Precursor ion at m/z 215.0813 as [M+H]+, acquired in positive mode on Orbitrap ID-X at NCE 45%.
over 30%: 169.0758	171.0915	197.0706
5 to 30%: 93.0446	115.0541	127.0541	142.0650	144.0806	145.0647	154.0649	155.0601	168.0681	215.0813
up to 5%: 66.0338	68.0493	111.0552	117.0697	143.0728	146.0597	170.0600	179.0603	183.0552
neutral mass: 214.0742
fragments: 197.0706 C12H9N2O+, 171.0915 C11H11N2+, 169.0758 C11H9N2+, 154.0649 C11H8N+, 93.0446 C5H5N2+
neutral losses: H2O (water) to 197.0706; CO2 (carbon dioxide) to 171.0915; CH2O2 (formic acid (or H2O + CO)) to 169.0758
formula: C12H10N2O2
rdbe: 9
smiles: Nc1c(C(=O)O)ccnc1-c1ccccc1
